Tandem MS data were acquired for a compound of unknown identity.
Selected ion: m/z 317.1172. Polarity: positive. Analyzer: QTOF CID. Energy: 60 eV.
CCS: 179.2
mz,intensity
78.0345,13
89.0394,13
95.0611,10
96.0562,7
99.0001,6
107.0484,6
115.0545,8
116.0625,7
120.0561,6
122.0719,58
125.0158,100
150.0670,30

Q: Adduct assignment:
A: [M+H]+
Q: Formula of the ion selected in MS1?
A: C16H18ClN4O+
Q: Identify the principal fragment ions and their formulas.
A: 150.0670 C7H8N3O+; 125.0158 C7H6Cl+; 122.0719 C6H8N3+
Q: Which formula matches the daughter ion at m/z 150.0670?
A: C7H8N3O+
Q: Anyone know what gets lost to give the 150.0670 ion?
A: C9H10ClN
Q: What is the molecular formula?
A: C16H17ClN4O
Q: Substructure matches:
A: amide, benzene ring, aryl chloride
Q: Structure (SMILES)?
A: C1Cc2nncn2CC1C(=O)N1CC(c2cccc(Cl)c2)C1
